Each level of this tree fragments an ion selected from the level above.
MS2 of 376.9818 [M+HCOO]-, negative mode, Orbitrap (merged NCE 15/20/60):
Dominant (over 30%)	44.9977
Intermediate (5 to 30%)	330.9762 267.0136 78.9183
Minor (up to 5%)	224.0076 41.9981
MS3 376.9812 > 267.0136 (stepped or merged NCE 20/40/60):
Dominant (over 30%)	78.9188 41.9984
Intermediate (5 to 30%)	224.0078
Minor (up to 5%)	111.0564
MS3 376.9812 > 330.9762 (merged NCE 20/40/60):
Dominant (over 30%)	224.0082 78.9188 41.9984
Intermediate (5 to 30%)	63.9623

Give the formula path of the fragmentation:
C12H14BrN2O5S- -(CH2O4S)-> C11H12BrN2O-
C12H14BrN2O5S- -(CH2O2)-> C11H12BrN2O3S-
{"formula": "C11H13BrN2O3S", "smiles": "NC(=O)CN1C(c2ccc(Br)cc2)CCS1(=O)=O"}
